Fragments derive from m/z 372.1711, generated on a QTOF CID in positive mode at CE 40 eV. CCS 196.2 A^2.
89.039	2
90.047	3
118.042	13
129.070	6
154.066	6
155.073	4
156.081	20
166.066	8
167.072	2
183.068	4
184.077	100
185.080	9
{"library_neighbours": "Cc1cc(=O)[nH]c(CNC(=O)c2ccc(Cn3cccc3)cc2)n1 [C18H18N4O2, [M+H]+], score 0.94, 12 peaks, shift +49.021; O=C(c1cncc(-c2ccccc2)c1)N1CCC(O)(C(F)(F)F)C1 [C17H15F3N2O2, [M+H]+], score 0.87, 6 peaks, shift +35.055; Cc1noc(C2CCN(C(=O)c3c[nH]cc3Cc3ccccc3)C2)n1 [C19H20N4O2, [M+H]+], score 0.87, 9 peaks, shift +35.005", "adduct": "[M+H]+", "formula": "C23H21N3O2", "fragments": "184.077 C12H10NO+; 183.068 C12H9NO+; 166.066 C12H8N+; 156.081 C11H10N+; 155.073 C11H9N+; 154.066 C11H8N+; 129.070 C10H9+; 90.047 C7H6+", "smiles": "c1(C(=O)N2CCC3(C2)C(=O)Nc2ccccc23)ccc(Cn2cccc2)cc1"}
